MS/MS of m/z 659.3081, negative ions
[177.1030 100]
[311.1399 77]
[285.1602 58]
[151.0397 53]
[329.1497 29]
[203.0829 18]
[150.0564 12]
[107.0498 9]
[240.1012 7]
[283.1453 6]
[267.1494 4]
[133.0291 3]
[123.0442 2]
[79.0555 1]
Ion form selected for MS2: [2M-H]-. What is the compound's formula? C18H22N2O4. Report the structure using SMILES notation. CCNC(=O)c1ccc(C)c(NC(=O)C2CC=CCC2C(=O)O)c1. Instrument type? Bruker timsTOF Pro 2. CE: 60 eV. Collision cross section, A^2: 248.0.
